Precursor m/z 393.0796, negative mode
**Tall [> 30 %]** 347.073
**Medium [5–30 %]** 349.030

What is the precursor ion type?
[M+HCOO]-
Composition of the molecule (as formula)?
C16H17ClN4OS
Please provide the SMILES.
O=C(CSc1ccc(N2CCCC2)nn1)Nc1ccc(Cl)cc1
Which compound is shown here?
N~1~-(4-CHLOROPHENYL)-2-{[6-(1-PYRROLIDINYL)-3-PYRIDAZINYL]SULFANYL}ACETAMIDE
Instrument:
Orbitrap ID-X
CE:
15% (normalized)
